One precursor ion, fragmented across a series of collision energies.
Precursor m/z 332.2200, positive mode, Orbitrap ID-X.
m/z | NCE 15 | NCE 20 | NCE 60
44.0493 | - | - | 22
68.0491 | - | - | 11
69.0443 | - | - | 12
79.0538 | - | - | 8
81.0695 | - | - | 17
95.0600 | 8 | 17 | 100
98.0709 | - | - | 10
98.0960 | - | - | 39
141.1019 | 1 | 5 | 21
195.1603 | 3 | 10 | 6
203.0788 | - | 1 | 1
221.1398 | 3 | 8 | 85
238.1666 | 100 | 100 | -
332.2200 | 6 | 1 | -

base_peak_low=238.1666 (C11H20N5O+); base_peak_high=95.0600 (C5H7N2+)
1. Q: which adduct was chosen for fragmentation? [M+H]+
2. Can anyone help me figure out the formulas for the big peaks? 238.1666 C11H20N5O+, 221.1398 C11H17N4O+, 141.1019 C7H13N2O+, 98.0960 C6H12N+, 98.0709 C4H8N3+, 95.0600 C5H7N2+, 81.0695 C6H9+, 69.0443 C3H5N2+
3. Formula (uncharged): C16H25N7O
4. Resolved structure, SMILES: C1CC(Cn2nc(C)nc2C)CN(C(=O)NC(C)c2cn[nH]c2)C1
